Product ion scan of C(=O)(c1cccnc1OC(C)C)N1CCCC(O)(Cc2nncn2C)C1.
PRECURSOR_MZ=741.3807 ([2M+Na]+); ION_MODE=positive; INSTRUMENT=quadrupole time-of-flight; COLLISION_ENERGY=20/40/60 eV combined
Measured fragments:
strong (>30%): 382.1858
medium (5-30%): 243.0743 285.1216 340.1376
